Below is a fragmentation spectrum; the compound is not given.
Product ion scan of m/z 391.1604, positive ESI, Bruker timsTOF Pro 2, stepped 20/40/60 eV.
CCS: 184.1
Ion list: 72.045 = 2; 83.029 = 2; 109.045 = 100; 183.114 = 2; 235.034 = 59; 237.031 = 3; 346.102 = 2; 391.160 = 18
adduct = [M+H]+
precursor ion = C19H24FN4O2S+
fragments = 235.034 C11H8FN2OS+, 109.045 C7H6F+
diagnostic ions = 109.045 = fluorobenzyl
formula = C19H23FN4O2S
smiles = CN(C)C(=O)N1CCC(C(=O)N=c2sccn2Cc2ccccc2F)CC1
